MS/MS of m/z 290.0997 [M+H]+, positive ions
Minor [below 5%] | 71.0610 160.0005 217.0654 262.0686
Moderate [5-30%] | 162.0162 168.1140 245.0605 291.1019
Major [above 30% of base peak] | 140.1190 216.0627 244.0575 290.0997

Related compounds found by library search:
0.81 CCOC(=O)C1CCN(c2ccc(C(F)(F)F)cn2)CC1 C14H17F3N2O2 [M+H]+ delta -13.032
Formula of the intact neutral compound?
C11H19N3O2S2
What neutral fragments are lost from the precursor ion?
C2H6O (ethanol) to 244.0575
Structure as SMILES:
CCCC(Sc1nnc(N(C)C)s1)C(=O)OCC
Which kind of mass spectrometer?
Bruker timsTOF Pro 2
Which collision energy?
20 eV
CCS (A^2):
164.1
